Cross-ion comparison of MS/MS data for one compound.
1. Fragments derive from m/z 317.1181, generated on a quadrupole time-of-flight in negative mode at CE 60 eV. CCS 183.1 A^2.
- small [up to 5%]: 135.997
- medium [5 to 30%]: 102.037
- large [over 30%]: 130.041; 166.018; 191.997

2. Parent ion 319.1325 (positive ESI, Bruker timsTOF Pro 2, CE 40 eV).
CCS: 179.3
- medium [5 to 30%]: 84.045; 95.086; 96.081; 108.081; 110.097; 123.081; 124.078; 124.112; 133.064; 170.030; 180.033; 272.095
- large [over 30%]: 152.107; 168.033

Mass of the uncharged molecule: 318.1254 from 317.1181 as [M-H]-, 318.1252 from 319.1325 as [M+H]+.
formula: C16H19ClN4O
fragments: from the [M-H]- precursor, 191.997 C8H3ClN3O-, 166.018 C7H5ClN3-, 130.041 C7H4N3-, 102.037 C7H4N-
smiles: O=C(Nc1n[nH]c2c(Cl)cccc12)C1CC1C1CCNCC1
